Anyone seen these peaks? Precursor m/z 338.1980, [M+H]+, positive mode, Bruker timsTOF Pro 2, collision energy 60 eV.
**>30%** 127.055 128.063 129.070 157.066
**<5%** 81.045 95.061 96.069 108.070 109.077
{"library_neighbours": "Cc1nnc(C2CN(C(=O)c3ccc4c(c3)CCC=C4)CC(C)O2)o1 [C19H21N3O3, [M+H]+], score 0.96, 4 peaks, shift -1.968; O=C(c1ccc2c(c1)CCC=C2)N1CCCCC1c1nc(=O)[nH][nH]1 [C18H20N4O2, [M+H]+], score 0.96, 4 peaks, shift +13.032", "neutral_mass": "337.1903", "formula": "C19H23N5O", "fragments": "157.066 C11H9O+; 129.070 C10H9+; 128.063 C10H8+; 127.055 C10H7+", "smiles": "CN(C)C1CN(C(=O)c2ccc3c(c2)CCC=C3)CC1n1ccnn1"}
